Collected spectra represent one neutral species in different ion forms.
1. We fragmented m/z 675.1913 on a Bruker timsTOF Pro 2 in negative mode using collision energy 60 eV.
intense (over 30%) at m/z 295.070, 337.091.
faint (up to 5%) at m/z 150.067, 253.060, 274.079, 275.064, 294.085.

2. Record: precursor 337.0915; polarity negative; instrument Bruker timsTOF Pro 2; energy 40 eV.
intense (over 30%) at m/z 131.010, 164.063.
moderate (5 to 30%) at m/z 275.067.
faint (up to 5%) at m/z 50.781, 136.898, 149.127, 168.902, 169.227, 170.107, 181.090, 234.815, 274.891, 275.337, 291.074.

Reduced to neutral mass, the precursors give 338.0993 from 675.1913 as [2M-H]-; 338.0988 from 337.0915 as [M-H]-.
Which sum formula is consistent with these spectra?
C15H13F3N4O2
Peak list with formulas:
from the [2M-H]- precursor, 337.091 C15H12F3N4O2-; 294.085 C14H11F3N3O-
Can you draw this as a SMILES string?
Nc1nc(O)cc(C2CCN(C(=O)c3cc(F)c(F)cc3F)C2)n1
